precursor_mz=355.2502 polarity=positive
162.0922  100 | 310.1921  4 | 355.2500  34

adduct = [M+H]+
neutral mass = 354.2420
candidate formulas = C11H31FN10S (-2.4 ppm), C21H30N4O (+2.7 ppm), C16H30F4N4 (+6.4 ppm), C20H34O5 (+6.5 ppm), C14H27FN10 (+7.1 ppm); 21 CHNOPSFCl formulas within 10 ppm
formula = C21H30N4O
precursor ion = C21H31N4O+
neutral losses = C2H7N (dimethylamine or ethylamine) to 310.1921
rdbe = 9
groups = amide, tertiary amine, benzene ring, piperidine, pyrazole
smiles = CCCn1nccc1C1CCN(C(=O)c2ccccc2CN(C)C)CC1
instrument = Bruker timsTOF Pro 2
collision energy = 20 eV
ccs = 194.5
